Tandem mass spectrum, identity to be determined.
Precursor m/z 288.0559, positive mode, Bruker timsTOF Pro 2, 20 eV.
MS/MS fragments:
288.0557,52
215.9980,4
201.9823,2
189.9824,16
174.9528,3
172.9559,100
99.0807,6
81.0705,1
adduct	[M+H]+
neutral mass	287.0480
precursor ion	C13H16Cl2NO2+
fragments	215.9980 C9H8Cl2NO+; 189.9824 C7H6Cl2NO+; 172.9559 C7H3Cl2O+; 99.0807 C6H11O+
formula	C13H15Cl2NO2
rdbe	6
groups	amide, benzene ring, aryl chloride
smiles	CC(NC(=O)c1c(Cl)cccc1Cl)C1CCOC1
